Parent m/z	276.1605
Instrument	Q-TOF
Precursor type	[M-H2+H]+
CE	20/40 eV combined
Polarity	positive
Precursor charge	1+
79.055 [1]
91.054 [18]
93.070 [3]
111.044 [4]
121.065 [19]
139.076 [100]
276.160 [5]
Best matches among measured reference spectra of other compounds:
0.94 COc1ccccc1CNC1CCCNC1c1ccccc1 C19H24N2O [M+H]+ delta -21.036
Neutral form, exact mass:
277.1678
What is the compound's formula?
C16H23NO3
Note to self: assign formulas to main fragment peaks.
139.076 C8H11O2+, 121.065 C8H9O+, 91.054 C7H7+
Do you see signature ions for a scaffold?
91.054 = benzyl/tropylium
In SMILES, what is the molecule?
CCC1OCCCC1C(=O)NCc1ccccc1OC
